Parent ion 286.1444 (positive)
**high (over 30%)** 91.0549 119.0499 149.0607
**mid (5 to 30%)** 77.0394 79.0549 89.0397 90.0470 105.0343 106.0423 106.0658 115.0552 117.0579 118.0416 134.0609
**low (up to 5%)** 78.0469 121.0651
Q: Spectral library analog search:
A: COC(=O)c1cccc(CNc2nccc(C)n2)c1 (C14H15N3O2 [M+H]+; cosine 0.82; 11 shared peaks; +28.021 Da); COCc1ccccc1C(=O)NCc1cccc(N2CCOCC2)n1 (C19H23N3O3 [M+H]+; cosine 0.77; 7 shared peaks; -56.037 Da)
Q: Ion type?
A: [M+H]+
Q: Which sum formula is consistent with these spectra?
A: C17H19NO3
Q: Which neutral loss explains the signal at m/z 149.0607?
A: C8H11NO
Q: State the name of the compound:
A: methyl 3-[({bicyclo[2.2.1]hept-5-en-2-yl}formamido)methyl]benzoate
Q: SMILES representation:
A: COC(=O)c1cccc(CNC(=O)C2CC3C=CC2C3)c1
Q: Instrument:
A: Bruker timsTOF Pro 2
Q: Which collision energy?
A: 60 eV
Q: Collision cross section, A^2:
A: 171.1
